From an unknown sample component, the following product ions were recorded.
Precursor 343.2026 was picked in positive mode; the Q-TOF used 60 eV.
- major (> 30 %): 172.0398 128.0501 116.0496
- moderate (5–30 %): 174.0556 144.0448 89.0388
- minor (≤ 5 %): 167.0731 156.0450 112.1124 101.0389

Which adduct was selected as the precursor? [M+H]+
Assign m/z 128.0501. C9H6N+
Precursor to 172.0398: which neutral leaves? C10H21NO
Which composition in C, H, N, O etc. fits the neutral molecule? C20H26N2O3
What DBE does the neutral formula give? 9
Tentative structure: c1ccc2cc(C(=O)N3CCC(O)C(C)(C)C3)c(OCCC)nc2c1
